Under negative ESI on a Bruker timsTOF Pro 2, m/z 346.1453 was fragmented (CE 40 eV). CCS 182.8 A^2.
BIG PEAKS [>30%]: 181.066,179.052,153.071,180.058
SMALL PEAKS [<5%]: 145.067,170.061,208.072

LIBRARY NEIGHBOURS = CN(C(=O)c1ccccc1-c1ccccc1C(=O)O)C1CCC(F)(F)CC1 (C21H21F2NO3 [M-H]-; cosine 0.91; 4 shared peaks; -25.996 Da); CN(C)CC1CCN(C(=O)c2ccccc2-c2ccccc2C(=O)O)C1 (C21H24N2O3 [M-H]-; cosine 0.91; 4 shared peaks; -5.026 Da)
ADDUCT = [M-H]-
CANDIDATE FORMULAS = C22H21NO3 (+1.2 ppm), C20H18FN5 (-5.9 ppm), C10H18F5N7O (+9.4 ppm); 56 CHNOPSFCl formulas within 10 ppm
FORMULA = C22H21NO3
SMILES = O=C(O)c1ccccc1-c1ccccc1C(=O)N1CC2CC=CCC2C1
NAME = 2'-[(3aR,7aS)-2,3,3a,4,7,7a-hexahydro-1H-isoindole-2-carbonyl]-[1,1'-biphenyl]-2-carboxylic acid
